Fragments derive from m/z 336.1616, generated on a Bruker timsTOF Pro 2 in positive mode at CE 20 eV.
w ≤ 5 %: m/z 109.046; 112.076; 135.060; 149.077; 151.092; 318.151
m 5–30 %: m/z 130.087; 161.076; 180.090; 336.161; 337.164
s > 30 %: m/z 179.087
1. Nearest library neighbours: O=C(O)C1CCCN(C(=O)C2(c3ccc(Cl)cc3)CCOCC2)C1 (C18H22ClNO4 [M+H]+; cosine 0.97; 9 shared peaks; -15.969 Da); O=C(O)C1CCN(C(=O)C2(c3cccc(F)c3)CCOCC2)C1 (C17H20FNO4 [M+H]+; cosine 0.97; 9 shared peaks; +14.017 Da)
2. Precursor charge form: [M+H]+
3. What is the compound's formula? C18H22FNO4
4. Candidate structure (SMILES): c1cc(F)cc(C2(C(=O)N3CCCC(C(=O)O)C3)CCOCC2)c1
